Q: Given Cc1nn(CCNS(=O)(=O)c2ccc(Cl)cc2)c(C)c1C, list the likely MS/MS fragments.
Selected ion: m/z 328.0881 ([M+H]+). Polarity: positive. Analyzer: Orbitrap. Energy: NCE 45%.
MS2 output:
111.091:100[C6H11N2+] 123.091:27[C7H11N2+] 124.099:3[C7H12N2+] 129.010:14 137.107:10[C8H13N2+] 139.006:40 150.102:3[C8H12N3+] 151.110:10[C8H13N3+] 174.961:83[C6H4ClO2S+] 218.004:27[C8H9ClNO2S+] 328.088:14[C14H19ClN3O2S+]
